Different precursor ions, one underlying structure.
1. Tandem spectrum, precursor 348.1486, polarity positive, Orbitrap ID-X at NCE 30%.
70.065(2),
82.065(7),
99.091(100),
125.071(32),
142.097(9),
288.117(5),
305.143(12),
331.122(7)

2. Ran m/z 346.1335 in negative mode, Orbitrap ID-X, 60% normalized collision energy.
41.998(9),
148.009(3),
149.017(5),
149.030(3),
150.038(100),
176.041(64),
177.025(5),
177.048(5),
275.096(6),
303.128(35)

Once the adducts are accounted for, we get 347.1413 from 348.1486 as [M+H]+; 347.1408 from 346.1335 as [M-H]-.
FORMULA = C16H21N5O2S
FRAGMENTS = from the [M+H]+ precursor, 305.143 C15H21N4OS+; 142.097 C6H12N3O+; 125.071 C6H9N2O+; 99.091 C5H11N2+; 82.065 C5H8N+
SMILES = N#Cc1c(NC(=O)CN2CCC(NC(N)=O)C2)sc2c1CCCC2
NAME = 2-[3-(carbamoylamino)pyrrolidin-1-yl]-N-(3-cyano-4,5,6,7-tetrahydro-1-benzothiophen-2-yl)acetamide
